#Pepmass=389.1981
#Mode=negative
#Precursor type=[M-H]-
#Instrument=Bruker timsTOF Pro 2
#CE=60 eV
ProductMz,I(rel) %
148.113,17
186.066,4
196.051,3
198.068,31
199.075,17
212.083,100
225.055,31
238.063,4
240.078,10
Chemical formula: C23H26N4O2. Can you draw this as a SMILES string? Cc1nc(-c2cccnc2)[nH]c(=O)c1CCC(=O)N(C)c1ccc(C(C)C)cc1.
